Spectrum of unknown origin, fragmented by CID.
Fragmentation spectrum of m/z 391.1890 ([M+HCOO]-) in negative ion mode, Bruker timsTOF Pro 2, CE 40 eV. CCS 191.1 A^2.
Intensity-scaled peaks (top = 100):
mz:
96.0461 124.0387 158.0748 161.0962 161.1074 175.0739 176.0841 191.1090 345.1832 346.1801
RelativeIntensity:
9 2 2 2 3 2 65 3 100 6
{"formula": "C19H26N2O4", "smiles": "COc1ccc(C2(CNC(=O)C3CCC(=O)NC3)CCOCC2)cc1"}
